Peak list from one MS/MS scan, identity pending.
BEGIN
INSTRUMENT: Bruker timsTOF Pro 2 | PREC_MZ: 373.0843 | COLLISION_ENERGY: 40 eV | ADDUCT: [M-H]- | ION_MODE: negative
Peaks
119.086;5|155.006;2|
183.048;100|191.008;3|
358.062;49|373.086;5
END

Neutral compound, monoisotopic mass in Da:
374.0912
Which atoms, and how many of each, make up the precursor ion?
C16H16F3N2O3S-
Determine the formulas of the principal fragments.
358.062 C15H13F3N2O3S-, 183.048 C9H11O2S-, 119.086 C9H11-
Q: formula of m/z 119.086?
C9H11-
Determine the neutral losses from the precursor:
CH3 (a methyl radical) to 358.062
Which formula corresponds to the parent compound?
C16H17F3N2O3S
Determine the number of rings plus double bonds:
8
Groups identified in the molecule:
methoxy, sulfonamide, benzene ring, pyridine, trifluoromethyl
Structural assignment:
COc1ccc(NS(=O)(=O)c2ccc(C(C)C)cc2)c(C(F)(F)F)n1
